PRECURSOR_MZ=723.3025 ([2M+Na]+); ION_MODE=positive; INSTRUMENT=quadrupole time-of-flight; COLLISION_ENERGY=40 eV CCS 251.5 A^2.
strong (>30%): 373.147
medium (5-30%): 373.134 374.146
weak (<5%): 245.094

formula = C17H20F2N4O2
smiles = CC(C)C(Nc1cnc2cc(F)c(F)cc2n1)C(=O)N1CCOCC1
name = 2-[(6,7-difluoroquinoxalin-2-yl)amino]-3-methyl-1-(morpholin-4-yl)butan-1-one
